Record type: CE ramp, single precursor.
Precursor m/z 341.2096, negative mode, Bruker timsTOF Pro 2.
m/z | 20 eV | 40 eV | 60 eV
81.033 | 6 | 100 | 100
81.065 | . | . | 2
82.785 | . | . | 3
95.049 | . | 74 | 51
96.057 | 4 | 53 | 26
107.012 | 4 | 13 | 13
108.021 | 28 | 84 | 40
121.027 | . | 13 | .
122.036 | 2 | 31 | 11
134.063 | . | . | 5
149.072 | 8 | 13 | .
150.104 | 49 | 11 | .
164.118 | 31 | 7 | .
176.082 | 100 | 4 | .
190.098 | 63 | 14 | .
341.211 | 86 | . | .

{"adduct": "[M-H]-", "formula": "C18H26N6O", "smiles": "Cc1c(NC(=O)Nc2cnn(C(C)C3CC3)c2)cnn1C1CCCC1", "name": "1-(1-cyclopentyl-5-methyl-1H-pyrazol-4-yl)-3-[1-(1-cyclopropylethyl)-1H-pyrazol-4-yl]urea"}
